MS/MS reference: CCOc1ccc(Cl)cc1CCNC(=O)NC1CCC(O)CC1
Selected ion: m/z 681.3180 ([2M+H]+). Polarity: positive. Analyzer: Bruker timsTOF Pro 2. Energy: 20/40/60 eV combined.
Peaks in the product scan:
116.041 4; 144.044 4; 155.025 32; 183.055 8; 200.085 91; 341.163 100
Ion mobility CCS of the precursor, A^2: 261.3
